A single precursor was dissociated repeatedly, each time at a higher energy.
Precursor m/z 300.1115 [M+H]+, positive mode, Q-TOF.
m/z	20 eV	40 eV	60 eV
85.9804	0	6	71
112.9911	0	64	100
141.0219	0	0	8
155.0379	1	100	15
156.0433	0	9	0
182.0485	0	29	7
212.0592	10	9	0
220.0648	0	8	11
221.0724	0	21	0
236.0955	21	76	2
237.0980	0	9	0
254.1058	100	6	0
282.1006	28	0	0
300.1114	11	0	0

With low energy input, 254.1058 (C12H17ClN3O+) is the prominent product ion; with high energy input, 112.9911 (C4H2ClN2+) is.
Assign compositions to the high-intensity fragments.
282.1006 C13H17ClN3O2+; 254.1058 C12H17ClN3O+; 236.0955 C12H15ClN3+; 220.0648 C11H11ClN3+; 212.0592 C9H11ClN3O+; 182.0485 C8H9ClN3+; 155.0379 C7H8ClN2+; 112.9911 C4H2ClN2+
Composition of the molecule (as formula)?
C13H18ClN3O3
Putative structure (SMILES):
n1c(C(C)C)ncc(Cl)c1C(=O)NCC(C)(C)C(=O)O
